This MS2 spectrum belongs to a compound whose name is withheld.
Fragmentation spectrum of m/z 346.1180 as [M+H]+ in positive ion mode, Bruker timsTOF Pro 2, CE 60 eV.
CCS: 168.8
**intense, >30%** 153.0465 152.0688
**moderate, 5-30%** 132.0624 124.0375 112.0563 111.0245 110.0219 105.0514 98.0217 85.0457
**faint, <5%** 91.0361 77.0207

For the [M+H]+ case the neutral comes to 346.1180 - 1.0073 = 345.1107 Da.
Accurate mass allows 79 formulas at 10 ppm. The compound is C15H15F4N3O2 (+2.0 ppm, 8 rings plus double bonds).
Going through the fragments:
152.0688 C6H9F3N+, loss of C9H7FN2O2
132.0624 C6H8F2N+, loss of C9H8F2N2O2
124.0375 C4H5F3N+, loss of C11H11FN2O2
105.0514 C5H7F2+, loss of C10H9F2N3O2
98.0217 C2H3F3N+, loss of C13H13FN2O2
Structural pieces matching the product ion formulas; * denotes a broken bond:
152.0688 *C1CCC(C(F)(F)F)N(*)C1
Solution: 1-{5-[(5-fluoro-1,3-benzoxazol-2-yl)amino]-2-(trifluoromethyl)piperidin-1-yl}ethan-1-one (C15H15F4N3O2), SMILES CC(=O)N1CC(Nc2nc3cc(F)ccc3o2)CCC1C(F)(F)F.
